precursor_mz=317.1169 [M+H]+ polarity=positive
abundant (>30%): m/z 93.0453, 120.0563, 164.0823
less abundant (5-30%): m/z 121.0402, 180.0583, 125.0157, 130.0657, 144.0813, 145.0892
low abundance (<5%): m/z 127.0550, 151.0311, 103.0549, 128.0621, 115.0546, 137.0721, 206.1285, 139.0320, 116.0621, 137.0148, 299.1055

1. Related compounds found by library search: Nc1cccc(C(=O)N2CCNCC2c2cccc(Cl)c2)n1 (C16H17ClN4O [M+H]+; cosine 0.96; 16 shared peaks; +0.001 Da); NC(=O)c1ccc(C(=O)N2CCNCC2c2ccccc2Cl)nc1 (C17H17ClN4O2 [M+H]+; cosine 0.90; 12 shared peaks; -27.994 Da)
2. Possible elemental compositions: C13H26ClFOS2 (-0.4 ppm), C16H17ClN4O (+1.7 ppm), C13H18ClFN4O2 (-1.9 ppm), C17H20N2S2 (+9.0 ppm); 61 CHNOPSFCl formulas within 10 ppm
3. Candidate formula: C16H17ClN4O
4. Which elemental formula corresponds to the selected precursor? C16H18ClN4O+
5. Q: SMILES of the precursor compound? c1cc(N)nc(C(=O)N2CCNCC2c2ccccc2Cl)c1
6. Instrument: Bruker timsTOF Pro 2
7. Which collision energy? 40 eV
8. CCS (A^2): 172.9
